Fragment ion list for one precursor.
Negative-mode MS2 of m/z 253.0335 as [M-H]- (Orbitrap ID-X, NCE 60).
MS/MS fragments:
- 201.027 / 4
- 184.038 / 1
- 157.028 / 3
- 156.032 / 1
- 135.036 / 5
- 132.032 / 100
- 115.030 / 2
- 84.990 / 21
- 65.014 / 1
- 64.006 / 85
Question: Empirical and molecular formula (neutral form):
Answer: C10H5F3N4O
Question: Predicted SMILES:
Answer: N#CC(C#N)=NNc1ccc(OC(F)(F)F)cc1
Question: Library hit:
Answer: FCCP
